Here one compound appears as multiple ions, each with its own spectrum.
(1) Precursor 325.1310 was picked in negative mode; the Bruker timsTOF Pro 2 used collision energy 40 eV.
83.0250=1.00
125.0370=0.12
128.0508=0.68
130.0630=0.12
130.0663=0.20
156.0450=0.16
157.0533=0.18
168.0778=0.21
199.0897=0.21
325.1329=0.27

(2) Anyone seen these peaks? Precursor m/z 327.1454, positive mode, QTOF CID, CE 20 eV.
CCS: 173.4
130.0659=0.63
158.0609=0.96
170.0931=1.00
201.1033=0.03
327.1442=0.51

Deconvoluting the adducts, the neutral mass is 326.1383 from 325.1310 as [M-H]-; 326.1381 from 327.1454 as [M+H]+.
Question: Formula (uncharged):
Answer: C17H18N4O3
Question: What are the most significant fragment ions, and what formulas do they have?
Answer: from the [M+H]+ precursor, 201.1033 C12H13N2O+; 170.0931 C7H12N3O2+; 158.0609 C10H8NO+; 130.0659 C9H8N+
Question: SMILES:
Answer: Cc1nnc(C2CN(C(=O)Cc3c[nH]c4ccccc34)CCO2)o1
